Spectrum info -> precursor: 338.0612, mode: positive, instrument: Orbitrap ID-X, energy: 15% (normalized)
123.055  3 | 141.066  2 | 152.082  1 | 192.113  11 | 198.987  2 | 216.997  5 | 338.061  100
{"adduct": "[M+H]+", "formula": "C13H16BrN5O", "rdbe": "8", "smiles": "Cc1cc(C(=O)N2CC(Cn3cc(Br)cn3)C2)nn1C"}
